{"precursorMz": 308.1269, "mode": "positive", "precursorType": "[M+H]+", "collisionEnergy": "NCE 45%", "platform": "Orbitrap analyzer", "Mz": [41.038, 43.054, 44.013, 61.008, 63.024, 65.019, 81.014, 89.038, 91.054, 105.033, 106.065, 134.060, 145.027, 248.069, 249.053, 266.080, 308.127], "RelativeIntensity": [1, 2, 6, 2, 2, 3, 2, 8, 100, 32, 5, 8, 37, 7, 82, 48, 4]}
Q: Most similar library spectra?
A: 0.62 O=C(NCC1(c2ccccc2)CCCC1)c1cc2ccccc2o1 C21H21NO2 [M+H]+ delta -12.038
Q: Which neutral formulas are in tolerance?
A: C14H17F4NO2 (+0.3 ppm), C12H22NO6P (+3.7 ppm), C19H17NO3 (-4.0 ppm), C15H13N7O (+4.8 ppm); 21 CHNOPSFCl formulas within 5 ppm
Q: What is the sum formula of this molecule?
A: C14H17F4NO2
Q: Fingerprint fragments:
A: 105.033 = benzoyl; 91.054 = benzyl/tropylium
Q: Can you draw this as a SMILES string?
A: C(=O)(NC(C)C)c1ccc(COCC(F)(F)C(F)F)cc1
